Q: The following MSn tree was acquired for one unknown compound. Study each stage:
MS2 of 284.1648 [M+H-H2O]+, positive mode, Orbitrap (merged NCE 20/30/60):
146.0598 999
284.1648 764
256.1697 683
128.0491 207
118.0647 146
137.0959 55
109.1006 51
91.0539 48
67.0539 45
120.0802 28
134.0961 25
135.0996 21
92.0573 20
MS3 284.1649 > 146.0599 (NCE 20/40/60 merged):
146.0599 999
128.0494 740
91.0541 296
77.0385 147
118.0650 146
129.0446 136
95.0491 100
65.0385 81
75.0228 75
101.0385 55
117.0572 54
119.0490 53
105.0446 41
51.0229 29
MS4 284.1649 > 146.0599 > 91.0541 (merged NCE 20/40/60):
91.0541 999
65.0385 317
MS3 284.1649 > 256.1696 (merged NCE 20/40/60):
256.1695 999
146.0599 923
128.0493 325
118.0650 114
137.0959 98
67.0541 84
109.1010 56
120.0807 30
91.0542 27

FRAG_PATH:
C18H22NO2+ -(C9H14O)-> C9H8NO+ -(C2HNO)-> C7H7+
C18H22NO2+ -(CO)-> C17H22NO+
FORMULA: C18H23NO3
CLASS: Indoles and derivatives
SMILES: CC1(C(=O)O)CCC(C(=O)N2CCc3ccccc32)C1(C)C
